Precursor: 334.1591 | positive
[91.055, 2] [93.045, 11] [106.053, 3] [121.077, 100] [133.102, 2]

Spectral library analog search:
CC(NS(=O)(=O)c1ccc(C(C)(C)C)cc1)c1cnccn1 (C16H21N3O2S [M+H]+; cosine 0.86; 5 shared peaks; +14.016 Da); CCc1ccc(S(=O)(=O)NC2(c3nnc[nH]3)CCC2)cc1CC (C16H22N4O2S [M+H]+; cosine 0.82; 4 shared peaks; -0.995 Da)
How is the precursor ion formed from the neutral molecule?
[M+H]+
Formula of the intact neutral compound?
C17H23N3O2S
Unsaturation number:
8
Annotated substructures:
sulfonamide; benzene ring
Structural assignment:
CCC(C)c1ccc(S(=O)(=O)NC(C)c2nccnc2C)cc1
Which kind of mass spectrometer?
Bruker timsTOF Pro 2
Which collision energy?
40 eV
CCS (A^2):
183.7
